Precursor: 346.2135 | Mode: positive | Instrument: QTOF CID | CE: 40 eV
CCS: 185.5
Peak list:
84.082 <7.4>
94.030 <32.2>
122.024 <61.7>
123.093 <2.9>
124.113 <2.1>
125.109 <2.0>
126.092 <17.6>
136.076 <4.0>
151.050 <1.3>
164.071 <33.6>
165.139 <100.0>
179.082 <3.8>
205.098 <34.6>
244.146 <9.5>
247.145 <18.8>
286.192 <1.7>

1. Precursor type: [M+H]+
2. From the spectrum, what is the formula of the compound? C19H27N3O3
3. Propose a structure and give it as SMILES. CC(=O)N(CC1CCCN1C(=O)c1cncc(OC(C)C)c1)C1CC1
4. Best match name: N-cyclopropyl-N-({1-[5-(propan-2-yloxy)pyridine-3-carbonyl]pyrrolidin-2-yl}methyl)acetamide
